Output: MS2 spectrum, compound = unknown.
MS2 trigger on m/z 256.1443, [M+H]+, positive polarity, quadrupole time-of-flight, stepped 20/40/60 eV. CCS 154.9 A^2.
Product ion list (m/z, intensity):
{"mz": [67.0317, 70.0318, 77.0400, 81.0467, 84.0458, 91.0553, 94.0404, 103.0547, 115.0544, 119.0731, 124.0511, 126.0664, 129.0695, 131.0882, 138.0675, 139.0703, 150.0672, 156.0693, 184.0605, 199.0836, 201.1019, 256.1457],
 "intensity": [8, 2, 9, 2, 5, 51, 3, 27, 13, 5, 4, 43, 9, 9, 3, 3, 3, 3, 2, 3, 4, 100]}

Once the [M+H]+ adduct is accounted for, M = 256.1443 - 1.0073 = 255.1370 Da.
Entry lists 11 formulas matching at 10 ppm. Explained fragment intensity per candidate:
C15H17N3O -0.5 ppm, 86%
C12H18FN3O2 -5.0 ppm, 81%
C8H14FN9 +5.5 ppm, 85%
Both C15H17N3O and C8H14FN9 annotate the same product ions, yet the formula is C15H17N3O (-0.5 ppm, RDBE 9).
Identify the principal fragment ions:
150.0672 C7H8N3O+, loss of C8H10
129.0695 C10H9+, loss of C5H9N3O
126.0664 C5H8N3O+, loss of C10H10
124.0511 C5H6N3O+, loss of C10H12
119.0731 C8H9N+, loss of C7H9N2O
115.0544 C9H7+, loss of C6H11N3O
103.0547 C8H7+, loss of C7H11N3O
91.0553 C7H7+, loss of C8H11N3O
77.0400 C6H5+, loss of C9H13N3O; phenyl
Possible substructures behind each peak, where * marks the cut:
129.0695 *CC1(c2ccccc2)CC1
126.0664 *Nc1nccc(OC)n1
124.0511 *Nc1nccc(OC)n1
115.0544 *C1(c2ccccc2)CC1
Answer: C15H17N3O, COc1ccnc(NCC2(c3ccccc3)CC2)n1
